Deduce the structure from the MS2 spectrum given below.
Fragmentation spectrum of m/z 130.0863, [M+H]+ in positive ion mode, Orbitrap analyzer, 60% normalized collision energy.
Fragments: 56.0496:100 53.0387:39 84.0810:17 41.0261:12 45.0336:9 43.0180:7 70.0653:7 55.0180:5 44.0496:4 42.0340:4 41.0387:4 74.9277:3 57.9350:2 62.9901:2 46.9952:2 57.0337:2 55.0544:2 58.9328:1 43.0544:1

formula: C6H11NO2
name: 1-(methylamino)cyclobutane-1-carboxylic acid
smiles: CNC1(C(=O)O)CCC1
